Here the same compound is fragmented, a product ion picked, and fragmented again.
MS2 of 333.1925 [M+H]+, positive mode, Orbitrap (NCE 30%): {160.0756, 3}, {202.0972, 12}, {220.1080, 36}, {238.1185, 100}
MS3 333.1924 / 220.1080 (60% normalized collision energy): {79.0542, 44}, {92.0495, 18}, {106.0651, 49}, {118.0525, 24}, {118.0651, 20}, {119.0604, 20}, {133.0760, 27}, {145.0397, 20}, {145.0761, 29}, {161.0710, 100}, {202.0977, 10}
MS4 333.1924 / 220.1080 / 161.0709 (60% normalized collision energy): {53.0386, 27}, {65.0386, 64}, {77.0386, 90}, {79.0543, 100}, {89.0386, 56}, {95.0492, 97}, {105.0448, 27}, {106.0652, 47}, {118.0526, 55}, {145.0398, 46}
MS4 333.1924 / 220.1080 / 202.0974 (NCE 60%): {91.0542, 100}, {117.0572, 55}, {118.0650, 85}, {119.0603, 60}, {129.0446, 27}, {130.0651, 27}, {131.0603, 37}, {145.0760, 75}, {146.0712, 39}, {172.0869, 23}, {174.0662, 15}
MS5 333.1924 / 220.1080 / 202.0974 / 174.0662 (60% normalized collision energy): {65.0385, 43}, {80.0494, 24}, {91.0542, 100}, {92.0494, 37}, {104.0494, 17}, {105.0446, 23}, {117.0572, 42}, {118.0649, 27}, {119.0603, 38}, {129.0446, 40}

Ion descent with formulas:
C17H25N4O3+, minus C6H11NO gives C11H14N3O2+, minus C2H5NO gives C9H9N2O+
C17H25N4O3+, minus C6H11NO gives C11H14N3O2+, minus H2O gives C11H12N3O+, minus C2H4 gives C9H8N3O+
Best-fit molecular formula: C17H24N4O3
Connectivity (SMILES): CC(=O)NCC1CCn2ncc(C(=O)N3CCOCC34CC4)c2C1
